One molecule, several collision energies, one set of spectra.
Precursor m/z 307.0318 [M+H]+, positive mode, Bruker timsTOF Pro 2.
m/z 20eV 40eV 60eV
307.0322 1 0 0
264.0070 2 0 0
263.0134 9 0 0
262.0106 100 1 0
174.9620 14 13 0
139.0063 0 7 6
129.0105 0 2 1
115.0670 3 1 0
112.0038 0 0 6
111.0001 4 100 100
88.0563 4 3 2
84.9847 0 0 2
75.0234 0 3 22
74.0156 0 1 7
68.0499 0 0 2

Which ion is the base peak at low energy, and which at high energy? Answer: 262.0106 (C10H10ClFNO2S+) and 111.0001 (C6H4Cl+), respectively.
- Predicted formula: C11H12ClFN2O3S
- Structure, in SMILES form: C1(C(N)=O)CC(F)CN1S(=O)(=O)c1cccc(Cl)c1
- What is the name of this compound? (2S,4R)-1-(3-chlorobenzenesulfonyl)-4-fluoropyrrolidine-2-carboxamide
